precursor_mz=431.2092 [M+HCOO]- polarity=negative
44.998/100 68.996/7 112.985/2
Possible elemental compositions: C24H26N4O (+0.9 ppm), C16H27F5N4O (+1.3 ppm), C18H33F3O3S (+1.9 ppm), C12H30N6O8 (-3.9 ppm), C17H23FN10 (+4.9 ppm); 36 CHNOPSFCl formulas within 5 ppm
Which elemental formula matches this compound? C24H26N4O
Formula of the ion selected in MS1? C25H27N4O3-
Top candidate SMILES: O=C(C1CC1c1ccc2ccccc2c1)N1CCn2c(nnc2C2CCCC2)C1
Which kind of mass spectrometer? Orbitrap ID-X, MSn scans merged into one pseudo-MS2
Which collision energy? stepped or merged NCE 15/20/40/60
